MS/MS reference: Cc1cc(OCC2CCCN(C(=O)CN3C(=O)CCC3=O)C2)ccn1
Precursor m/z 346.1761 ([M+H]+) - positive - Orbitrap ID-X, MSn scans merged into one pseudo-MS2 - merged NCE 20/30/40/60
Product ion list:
# major [> 30 %]
84.0442 [C4H6NO+] / 98.0962 [C6H12N+] / 112.0391 [C5H6NO2+] / 237.1234 [C12H17N2O3+] / 346.1757 [C18H24N3O4+]
# moderate [5–30 %]
41.0386 [C3H5+] / 44.0494 [C2H6N+] / 55.0178 [C3H3O+] / 56.0494 [C3H6N+] / 81.0697 [C6H9+] / 110.0598 [C6H8NO+] / 140.0340 [C6H6NO3+]
